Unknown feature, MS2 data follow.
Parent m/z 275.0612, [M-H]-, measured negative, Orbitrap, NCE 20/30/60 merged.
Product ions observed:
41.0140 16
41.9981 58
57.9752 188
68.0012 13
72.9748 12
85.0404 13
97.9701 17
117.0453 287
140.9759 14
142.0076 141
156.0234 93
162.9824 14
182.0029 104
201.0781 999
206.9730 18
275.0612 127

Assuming [M-H]-, subtracting the adduct gives 275.0612 + 1.0073 = 276.0685 Da for the neutral.
We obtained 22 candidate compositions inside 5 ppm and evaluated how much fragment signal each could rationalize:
C12H12N4O2S +1.4 ppm, 98%
C8H17FO7S +2.1 ppm, 51%
C9H13FN4O3S -2.8 ppm, 98%
C7H13ClN8S +4.5 ppm, 80%
Equal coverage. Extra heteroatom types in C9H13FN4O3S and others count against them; C12H12N4O2S stands (+1.4 ppm, RDBE 9).
Top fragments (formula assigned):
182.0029 C6H4N3O2S-, loss of C6H7N
156.0234 C5H6N3OS-, loss of C7H5NO
142.0076 C4H4N3OS-, loss of C8H7NO
57.9752 CNS-, loss of C11H11N3O2
41.9981 CNO-, loss of C11H11N3OS; cyanate
Annotation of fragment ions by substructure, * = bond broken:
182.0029 *C(=O)CSc1nc(=O)c(C)n[nH]1
156.0234 *CSc1nc(=O)c(C)n[nH]1
142.0076 *Sc1nc(=O)c(C)n[nH]1
Formula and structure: C12H12N4O2S; Cc1n[nH]c(SCC(=O)Nc2ccccc2)nc1=O
